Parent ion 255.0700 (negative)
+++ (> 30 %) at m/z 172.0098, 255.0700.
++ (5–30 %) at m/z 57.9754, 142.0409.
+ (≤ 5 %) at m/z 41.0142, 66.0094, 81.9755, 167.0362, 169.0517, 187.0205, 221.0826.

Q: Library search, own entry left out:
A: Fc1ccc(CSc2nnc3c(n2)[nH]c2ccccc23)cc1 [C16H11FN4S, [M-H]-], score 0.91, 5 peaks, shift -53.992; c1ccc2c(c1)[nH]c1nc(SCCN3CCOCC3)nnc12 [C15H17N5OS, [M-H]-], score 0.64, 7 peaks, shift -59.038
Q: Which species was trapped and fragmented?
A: [M-H]-
Q: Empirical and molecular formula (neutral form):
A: C13H12N4S
Q: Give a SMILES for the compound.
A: C=C(C)CSc1nnc2c(n1)[nH]c1ccccc12
Q: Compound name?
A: Rbin-1
Q: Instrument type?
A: Orbitrap ID-X, MSn scans merged into one pseudo-MS2
Q: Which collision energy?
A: merged NCE 20/30/40/60
